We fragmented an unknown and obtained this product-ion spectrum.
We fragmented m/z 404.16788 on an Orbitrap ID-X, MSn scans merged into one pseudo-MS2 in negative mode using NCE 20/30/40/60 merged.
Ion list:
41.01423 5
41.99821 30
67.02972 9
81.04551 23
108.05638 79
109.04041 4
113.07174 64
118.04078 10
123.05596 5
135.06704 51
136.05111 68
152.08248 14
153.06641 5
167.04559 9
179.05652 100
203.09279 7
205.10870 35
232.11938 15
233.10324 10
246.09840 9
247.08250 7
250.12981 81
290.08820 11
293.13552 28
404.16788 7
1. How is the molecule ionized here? [M-H]-
2. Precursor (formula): C17H22N7O5-
3. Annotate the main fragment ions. 293.13552 C12H17N6O3-; 250.12981 C11H16N5O2-; 179.05652 C7H7N4O2-; 136.05111 C6H6N3O-; 135.06704 C6H7N4-; 113.07174 C5H9N2O-; 108.05638 C5H6N3-; 41.99821 CNO-
4. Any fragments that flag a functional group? 41.99821 = cyanate
5. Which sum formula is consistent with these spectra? C17H23N7O5
6. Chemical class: Organic acids and derivatives > Carboxylic acids and derivatives > Amino acids, peptides, and analogues
7. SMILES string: CN1C(=O)CC(C(=O)NC(Cc2cnc[nH]2)C(=O)N2CCCC2C(N)=O)NC1=O
8. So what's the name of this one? Taltirelin
